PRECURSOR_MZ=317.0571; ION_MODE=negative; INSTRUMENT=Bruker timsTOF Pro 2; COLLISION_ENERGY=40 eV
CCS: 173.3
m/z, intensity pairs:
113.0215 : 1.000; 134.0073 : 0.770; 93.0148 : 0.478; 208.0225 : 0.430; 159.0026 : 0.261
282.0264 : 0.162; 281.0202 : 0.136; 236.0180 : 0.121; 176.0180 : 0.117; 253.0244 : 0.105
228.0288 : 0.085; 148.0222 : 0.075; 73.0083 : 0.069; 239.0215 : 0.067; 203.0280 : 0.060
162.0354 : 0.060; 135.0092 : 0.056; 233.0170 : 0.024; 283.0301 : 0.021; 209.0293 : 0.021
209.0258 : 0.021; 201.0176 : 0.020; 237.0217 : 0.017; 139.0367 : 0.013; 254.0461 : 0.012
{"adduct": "[M-H]-", "formula": "C16H12F2N2OS", "smiles": "CC(NC(=O)c1ccc2ncsc2c1)c1cccc(F)c1F"}
